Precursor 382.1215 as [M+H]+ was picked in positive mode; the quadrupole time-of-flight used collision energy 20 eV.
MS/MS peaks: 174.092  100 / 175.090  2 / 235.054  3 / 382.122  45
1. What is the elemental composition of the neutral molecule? C20H19N3O3S
2. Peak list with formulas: 174.092 C11H12NO+
3. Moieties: amide, lactam, benzene ring, thiophene
4. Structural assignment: c1(C(=O)NC(C)c2ccc3c(c2)CCC(=O)N3)nc(-c2cccs2)oc1C
5. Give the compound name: 5-methyl-N-[1-(2-oxo-1,2,3,4-tetrahydroquinolin-6-yl)ethyl]-2-(thiophen-2-yl)-1,3-oxazole-4-carboxamide
